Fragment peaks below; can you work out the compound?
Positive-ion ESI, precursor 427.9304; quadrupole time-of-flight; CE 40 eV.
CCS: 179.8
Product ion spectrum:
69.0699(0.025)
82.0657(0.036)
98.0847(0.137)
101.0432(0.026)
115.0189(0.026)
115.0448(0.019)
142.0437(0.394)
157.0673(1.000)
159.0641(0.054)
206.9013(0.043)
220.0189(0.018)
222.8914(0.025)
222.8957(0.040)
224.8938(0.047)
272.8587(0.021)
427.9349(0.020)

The [M+H]+ assignment implies a neutral mass of 427.9304 - 1.0073 = 426.9231 Da.
The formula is C12H12BrClFN3O2S2 (+1.0 ppm, RDBE 7).
Fragment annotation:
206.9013 C6H2BrClF+, loss of C6H11N3O2S2
142.0437 C5H8N3S+, loss of C7H5BrClFO2S
Cleavage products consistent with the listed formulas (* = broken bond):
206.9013 *c1c(Cl)cc(F)cc1Br
Structure: CC(C)(C)c1nnc(NS(=O)(=O)c2c(Cl)cc(F)cc2Br)s1 (C12H12BrClFN3O2S2).
